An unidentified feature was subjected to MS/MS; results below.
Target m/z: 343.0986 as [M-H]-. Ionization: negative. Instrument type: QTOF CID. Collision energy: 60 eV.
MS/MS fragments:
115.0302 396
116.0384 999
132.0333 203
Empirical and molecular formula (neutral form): C15H16N6O2S
Identify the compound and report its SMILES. O=S(=O)(c1c[nH]c2ncccc12)N1CCn2c(nnc2C2CC2)C1
